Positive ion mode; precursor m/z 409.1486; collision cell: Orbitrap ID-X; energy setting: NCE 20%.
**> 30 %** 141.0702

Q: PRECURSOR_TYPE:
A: [M+H]+
Q: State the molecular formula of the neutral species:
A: C22H18F2N4O2
Q: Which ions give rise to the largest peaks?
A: 141.0702 C11H9+
Q: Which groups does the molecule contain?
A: amide, benzene ring
Q: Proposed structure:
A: CN(Cc1cccc2ccccc12)C(=O)c1ncn(-c2ccc(OC(F)F)cc2)n1
